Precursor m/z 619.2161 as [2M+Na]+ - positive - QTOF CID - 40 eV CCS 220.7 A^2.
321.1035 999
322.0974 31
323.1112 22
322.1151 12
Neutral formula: C11H17F3N2O4.
